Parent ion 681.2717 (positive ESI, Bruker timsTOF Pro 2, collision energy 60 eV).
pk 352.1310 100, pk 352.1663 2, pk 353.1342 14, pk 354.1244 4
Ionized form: [2M+Na]+
What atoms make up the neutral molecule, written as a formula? C14H23N3O4S
